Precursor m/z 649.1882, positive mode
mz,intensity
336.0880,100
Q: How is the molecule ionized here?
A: [2M+Na]+
Q: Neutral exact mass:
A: 313.0984
Q: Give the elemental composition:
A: C14H19NO5S
Q: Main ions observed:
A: 336.0880 C14H19NNaO5S+
Q: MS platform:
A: Bruker timsTOF Pro 2
Q: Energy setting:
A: 20 eV
Q: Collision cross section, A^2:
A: 243.9
